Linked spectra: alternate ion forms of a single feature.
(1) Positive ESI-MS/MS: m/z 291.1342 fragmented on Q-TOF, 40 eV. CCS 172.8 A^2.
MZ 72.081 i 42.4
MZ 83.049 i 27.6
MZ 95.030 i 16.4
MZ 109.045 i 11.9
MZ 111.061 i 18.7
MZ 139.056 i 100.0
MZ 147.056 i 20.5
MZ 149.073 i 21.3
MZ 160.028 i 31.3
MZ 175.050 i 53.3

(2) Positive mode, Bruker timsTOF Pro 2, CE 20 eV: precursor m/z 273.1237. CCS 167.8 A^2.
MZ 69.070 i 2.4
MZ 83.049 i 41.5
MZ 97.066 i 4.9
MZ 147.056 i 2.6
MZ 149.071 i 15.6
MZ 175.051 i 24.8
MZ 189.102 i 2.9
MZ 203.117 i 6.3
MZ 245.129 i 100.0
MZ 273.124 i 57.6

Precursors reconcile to 290.1269 from 291.1342 as [M+H]+, 290.1270 from 273.1237 as [M+H-H2O]+.
- Suggest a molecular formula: C15H18N2O4
- Peak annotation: from the [M+H]+ precursor, 175.050 C9H7N2O2+, 160.028 C8H4N2O2+, 149.073 C8H9N2O+, 83.049 C5H7O+, 72.081 C4H10N+
- Structure, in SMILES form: COc1ccc(C#N)cc1NC(=O)CC(C)(C)CC(=O)O
